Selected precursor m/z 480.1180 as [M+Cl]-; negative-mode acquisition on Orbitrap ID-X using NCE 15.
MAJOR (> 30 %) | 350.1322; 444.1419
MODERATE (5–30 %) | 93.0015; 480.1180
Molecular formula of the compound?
C22H24FN3O4S
Peak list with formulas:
444.1419 C22H23FN3O4S-; 93.0015 C2H5O2S-
Give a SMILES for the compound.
CCS(=O)(=O)N1CCCc2cc(NC(=O)C3CC(=O)N(c4ccc(F)cc4)C3)ccc21
